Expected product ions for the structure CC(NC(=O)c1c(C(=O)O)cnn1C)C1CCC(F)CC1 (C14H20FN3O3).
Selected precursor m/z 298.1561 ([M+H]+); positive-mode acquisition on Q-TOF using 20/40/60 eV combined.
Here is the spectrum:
strong (over 30%): 298.156 / 109.102 / 152.047 / 278.151 / 127.051
medium (5 to 30%): 67.054 / 134.035 / 83.061 / 260.139 / 109.040 / 81.070
